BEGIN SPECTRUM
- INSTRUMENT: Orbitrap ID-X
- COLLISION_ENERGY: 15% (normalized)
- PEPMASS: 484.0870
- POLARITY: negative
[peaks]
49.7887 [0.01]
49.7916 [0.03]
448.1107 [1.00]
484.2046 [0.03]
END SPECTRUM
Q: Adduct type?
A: [M+Cl]-
Q: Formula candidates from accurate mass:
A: C21H24ClN3O4S (0.0 ppm), C24H17F2N3O4 (-2.5 ppm), C14H27Cl2FN5O4P (+3.2 ppm); 140 CHNOPSFCl formulas within 5 ppm
Q: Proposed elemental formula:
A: C21H24ClN3O4S
Q: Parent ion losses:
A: ClH (hydrogen chloride) to 448.1107
Q: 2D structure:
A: CCC1CC(C(=O)Nc2ccc(C)c(S(=O)(=O)Nc3ccc(Cl)cc3)c2)CC(=O)N1
